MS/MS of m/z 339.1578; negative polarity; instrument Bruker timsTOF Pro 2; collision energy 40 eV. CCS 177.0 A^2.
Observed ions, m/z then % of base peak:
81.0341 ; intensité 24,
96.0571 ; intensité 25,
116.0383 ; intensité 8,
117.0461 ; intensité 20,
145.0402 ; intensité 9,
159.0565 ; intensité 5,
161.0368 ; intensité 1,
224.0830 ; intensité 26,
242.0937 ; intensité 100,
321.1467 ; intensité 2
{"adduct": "[M-H]-", "neutral_mass": "340.1648", "precursor_ion": "C17H19N6O2-", "fragments": "242.0937 C13H12N3O2-, 224.0830 C13H10N3O-, 159.0565 C9H7N2O-, 145.0402 C8H5N2O-, 117.0461 C7H5N2-, 116.0383 C7H4N2-, 96.0571 C4H6N3-, 81.0341 C5H5O-", "formula": "C17H20N6O2", "rdbe": "11", "groups": "amide; alcohol; benzene ring; piperidine; pyrazole", "name": "1-(1H-indazole-7-carbonyl)-3-[(4-methyl-4H-1,2,4-triazol-3-yl)methyl]piperidin-3-ol", "smiles": "Cn1cnnc1CC1(O)CCCN(C(=O)c2cccc3cn[nH]c23)C1"}
